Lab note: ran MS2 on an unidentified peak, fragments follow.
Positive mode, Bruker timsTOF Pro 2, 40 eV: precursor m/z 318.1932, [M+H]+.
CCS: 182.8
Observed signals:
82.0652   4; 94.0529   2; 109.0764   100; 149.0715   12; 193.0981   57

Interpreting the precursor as [M+H]+ gives M = 318.1932 - 1.0073, i.e. 317.1859 Da.
Accurate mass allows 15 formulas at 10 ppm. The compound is C16H23N5O2 (+2.4 ppm, 8 rings plus double bonds).
Given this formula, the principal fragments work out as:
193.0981 C10H13N2O2+, loss of C6H11N3
149.0715 C8H9N2O+, loss of C8H15N3O
109.0764 C6H9N2+, loss of C10H15N3O2
Record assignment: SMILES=CCc1nc(CNC(=O)c2nn(C)c3c2CC(C)OC3C)c[nH]1; formula=C16H23N5O2
